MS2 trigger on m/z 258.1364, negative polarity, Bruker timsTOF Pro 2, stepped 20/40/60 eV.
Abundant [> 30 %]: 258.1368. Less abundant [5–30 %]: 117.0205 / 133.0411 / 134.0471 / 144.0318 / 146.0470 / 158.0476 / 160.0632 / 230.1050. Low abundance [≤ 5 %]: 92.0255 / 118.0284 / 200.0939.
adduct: [M-H]-
formula: C13H17N5O
smiles: c1nc(N2CCOCC3(CCC3)C2)c2[nH]cnc2n1
name: 9-(7H-purin-6-yl)-6-oxa-9-azaspiro[3.6]decane
